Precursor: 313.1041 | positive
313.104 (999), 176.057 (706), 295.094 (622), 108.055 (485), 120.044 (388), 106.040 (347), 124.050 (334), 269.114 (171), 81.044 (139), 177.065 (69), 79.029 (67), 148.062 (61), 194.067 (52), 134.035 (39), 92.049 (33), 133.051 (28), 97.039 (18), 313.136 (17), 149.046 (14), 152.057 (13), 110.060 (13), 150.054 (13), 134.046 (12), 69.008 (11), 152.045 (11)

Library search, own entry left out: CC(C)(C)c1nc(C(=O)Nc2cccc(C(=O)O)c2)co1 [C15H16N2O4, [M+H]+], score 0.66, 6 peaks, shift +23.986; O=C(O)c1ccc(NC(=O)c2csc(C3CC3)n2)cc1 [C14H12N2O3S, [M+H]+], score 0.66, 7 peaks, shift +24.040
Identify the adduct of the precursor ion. [M+H]+
Assigned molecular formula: C14H12N6O3
Identify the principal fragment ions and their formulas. 295.094 C14H11N6O2+, 269.114 C13H13N6O+, 177.065 C7H7N5O+, 176.057 C7H6N5O+, 120.044 C7H6NO+
Class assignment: Organoheterocyclic compounds / Pteridines and derivatives
Proposed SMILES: Nc1nc(=O)c2nc(CNc3ccc(C(=O)O)cc3)cnc2[nH]1
MS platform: Orbitrap ID-X
CE: NCE 20/30/60 merged
